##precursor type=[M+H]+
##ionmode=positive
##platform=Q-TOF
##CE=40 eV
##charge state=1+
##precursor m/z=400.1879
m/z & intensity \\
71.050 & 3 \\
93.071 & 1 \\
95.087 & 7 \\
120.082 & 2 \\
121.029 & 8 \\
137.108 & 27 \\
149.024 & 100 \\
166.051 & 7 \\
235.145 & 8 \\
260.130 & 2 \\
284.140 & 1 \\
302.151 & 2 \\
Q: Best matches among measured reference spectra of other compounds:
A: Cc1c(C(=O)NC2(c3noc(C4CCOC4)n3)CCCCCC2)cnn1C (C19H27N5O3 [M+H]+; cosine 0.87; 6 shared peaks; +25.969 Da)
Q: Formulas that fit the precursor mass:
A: C21H25N3O5 (+3.0 ppm), C11H23F2N9O5 (+4.0 ppm), C17H29F3NO4P (+5.0 ppm), C14H28ClF2N7S (+5.7 ppm), C14H27F6N3OS (+6.8 ppm); 90 CHNOPSFCl formulas within 10 ppm
Q: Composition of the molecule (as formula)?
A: C21H25N3O5
Q: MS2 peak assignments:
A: 235.145 C13H19N2O2+, 166.051 C8H8NO3+, 149.024 C8H5O3+, 137.108 C8H13N2+, 121.029 C7H5O2+, 95.087 C7H11+, 71.050 C4H7O+
Q: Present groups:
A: carboxylic acid; amide; benzene ring
Q: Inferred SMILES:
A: O=C(O)c1cccc(C(=O)NC2(c3noc(C4CCCO4)n3)CCCCCC2)c1
